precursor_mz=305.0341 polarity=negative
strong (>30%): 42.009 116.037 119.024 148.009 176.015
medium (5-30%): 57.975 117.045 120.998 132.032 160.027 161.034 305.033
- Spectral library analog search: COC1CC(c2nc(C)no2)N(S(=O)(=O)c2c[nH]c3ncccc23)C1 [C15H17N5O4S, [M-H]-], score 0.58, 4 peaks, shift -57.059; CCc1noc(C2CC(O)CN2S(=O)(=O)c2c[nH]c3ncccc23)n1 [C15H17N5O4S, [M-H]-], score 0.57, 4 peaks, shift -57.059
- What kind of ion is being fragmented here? [M-H]-
- Formula: C12H10N4O4S
- Which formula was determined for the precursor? C12H9N4O4S-
- Identify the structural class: Tetrazoles
- Structure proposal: c1cc(C(=O)O)ccc1-n1nnnc1SC1CCOC1=O
- Which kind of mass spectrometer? Orbitrap ID-X
- Energy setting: NCE 20/30/60 merged
